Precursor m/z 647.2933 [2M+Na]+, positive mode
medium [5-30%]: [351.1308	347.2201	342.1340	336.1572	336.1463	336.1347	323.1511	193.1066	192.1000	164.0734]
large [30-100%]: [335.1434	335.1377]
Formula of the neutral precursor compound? C15H24N2O3S
List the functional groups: amide; sulfonamide; benzene ring
Elucidated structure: CCCCS(=O)(=O)N(C)CC(=O)Nc1c(C)cccc1C
Which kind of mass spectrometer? Bruker timsTOF Pro 2
CE: 40 eV
Collision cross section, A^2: 252.3
